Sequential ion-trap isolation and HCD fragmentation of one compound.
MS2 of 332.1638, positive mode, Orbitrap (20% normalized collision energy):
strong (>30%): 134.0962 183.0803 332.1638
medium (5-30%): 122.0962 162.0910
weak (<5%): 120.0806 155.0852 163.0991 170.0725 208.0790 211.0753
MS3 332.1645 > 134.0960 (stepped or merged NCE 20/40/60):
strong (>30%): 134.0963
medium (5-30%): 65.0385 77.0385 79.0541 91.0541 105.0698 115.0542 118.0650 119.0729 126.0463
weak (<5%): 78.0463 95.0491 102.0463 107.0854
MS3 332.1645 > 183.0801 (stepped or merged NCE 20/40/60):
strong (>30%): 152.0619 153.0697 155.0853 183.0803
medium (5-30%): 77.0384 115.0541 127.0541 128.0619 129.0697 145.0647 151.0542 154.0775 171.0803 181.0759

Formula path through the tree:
C22H22NO2+ -(C13H10O2)-> C9H12N+
C22H22NO2+ -(C9H11NO)-> C13H11O+
Adduct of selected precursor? [M+H]+
Formula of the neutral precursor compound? C22H21NO2
Structural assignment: Cc1cccc(NC(=O)COc2ccc(-c3ccccc3)cc2)c1C
